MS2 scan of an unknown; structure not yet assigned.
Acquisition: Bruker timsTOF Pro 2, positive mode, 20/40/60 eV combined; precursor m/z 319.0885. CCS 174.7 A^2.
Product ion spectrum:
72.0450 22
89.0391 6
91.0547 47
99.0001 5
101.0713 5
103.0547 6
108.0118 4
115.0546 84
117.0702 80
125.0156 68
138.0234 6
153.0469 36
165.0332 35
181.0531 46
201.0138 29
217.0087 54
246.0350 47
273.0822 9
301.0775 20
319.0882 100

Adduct [M+H]+ -> M = 319.0885 - 1.0073 = 318.0812 Da
Formula: C13H19ClN2O3S, +2.3 ppm, RDBE 5 (one of 77 candidates at 10 ppm).
What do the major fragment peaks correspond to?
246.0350 C10H13ClNO2S+, loss of C3H7NO
217.0087 C9H10ClO2S+, loss of C4H10N2O
153.0469 C9H10Cl+, loss of C4H10N2O3S
125.0156 C7H6Cl+, loss of C6H14N2O3S; chlorobenzyl
117.0702 C9H9+, loss of C4H11ClN2O3S
115.0546 C9H7+, loss of C4H13ClN2O3S
91.0547 C7H7+, loss of C6H13ClN2O3S; benzyl/tropylium
Cleavage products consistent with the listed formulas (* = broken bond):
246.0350 *CNS(=O)(=O)c1cc(C(C)C)ccc1Cl
217.0087 *S(=O)(=O)c1cc(C(C)C)ccc1Cl
153.0469 *c1cc(C(C)C)ccc1Cl
117.0702 *c1ccc(C(C)C)cc1*
What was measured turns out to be CC(C)c1ccc(Cl)c(S(=O)(=O)NCC(=O)N(C)C)c1, i.e. C13H19ClN2O3S.
